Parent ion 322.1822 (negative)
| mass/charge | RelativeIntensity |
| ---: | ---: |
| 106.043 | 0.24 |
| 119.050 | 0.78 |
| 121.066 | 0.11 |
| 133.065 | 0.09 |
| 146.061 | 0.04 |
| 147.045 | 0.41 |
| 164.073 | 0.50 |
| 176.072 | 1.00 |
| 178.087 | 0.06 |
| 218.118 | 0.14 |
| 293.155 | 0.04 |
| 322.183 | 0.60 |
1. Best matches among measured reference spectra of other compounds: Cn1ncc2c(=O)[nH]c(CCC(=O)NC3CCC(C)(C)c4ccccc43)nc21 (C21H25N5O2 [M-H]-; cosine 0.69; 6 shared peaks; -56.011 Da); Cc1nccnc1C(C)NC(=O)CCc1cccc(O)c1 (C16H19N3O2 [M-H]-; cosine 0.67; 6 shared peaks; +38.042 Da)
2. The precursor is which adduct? [M-H]-
3. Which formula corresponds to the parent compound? C21H25NO2
4. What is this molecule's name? 1-(3,3-dimethyl-4-phenylpyrrolidin-1-yl)-3-(3-hydroxyphenyl)propan-1-one
5. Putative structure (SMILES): CC1(C)CN(C(=O)CCc2cccc(O)c2)CC1c1ccccc1
6. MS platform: Bruker timsTOF Pro 2
7. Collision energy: 40 eV
8. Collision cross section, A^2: 177.2
